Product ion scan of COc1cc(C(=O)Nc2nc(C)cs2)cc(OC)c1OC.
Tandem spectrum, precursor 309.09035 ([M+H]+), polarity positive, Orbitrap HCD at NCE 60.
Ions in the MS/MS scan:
strong (>30%): 79.05406 81.03333 124.05169 139.07515 152.04656 195.06499
medium (5-30%): 81.06971 95.04899 96.05684 109.06464 122.03607 167.07021
